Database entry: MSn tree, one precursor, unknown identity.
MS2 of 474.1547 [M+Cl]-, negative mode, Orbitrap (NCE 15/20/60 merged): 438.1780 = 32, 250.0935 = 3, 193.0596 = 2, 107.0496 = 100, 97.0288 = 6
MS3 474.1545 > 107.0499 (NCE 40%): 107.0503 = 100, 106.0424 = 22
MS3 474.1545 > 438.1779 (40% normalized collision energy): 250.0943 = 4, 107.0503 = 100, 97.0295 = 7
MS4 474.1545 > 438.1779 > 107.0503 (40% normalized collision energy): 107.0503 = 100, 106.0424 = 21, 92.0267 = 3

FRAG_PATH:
C22H25ClN5O5- -(C15H18ClN5O4)-> C7H7O-
C22H25ClN5O5- -(ClH)-> C22H24N5O5- -(C15H17N5O4)-> C7H7O-
1. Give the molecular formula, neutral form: C22H25N5O5
2. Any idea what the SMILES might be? Cc1ccccc1OCC(O)Cn1c(NCc2ccco2)nc2c1c(=O)n(C)c(=O)n2C
